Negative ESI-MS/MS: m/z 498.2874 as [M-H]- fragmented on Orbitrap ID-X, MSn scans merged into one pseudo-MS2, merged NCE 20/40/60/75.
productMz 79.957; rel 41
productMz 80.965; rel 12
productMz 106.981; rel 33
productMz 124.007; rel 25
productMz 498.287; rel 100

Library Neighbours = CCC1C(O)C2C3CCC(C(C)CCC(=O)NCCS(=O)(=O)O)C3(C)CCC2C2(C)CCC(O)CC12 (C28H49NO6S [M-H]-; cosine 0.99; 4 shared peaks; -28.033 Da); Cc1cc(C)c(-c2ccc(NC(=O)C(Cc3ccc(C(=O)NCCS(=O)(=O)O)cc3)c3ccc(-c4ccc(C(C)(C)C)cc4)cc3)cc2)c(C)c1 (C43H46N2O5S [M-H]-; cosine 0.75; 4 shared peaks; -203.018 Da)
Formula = C26H45NO6S
Np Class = Terpenoids; Steroids; Cholane steroids
Smiles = CC(CCC(=O)NCCS(=O)(=O)O)C1CCC2C3C(O)CC4CC(O)CCC4(C)C3CCC12C
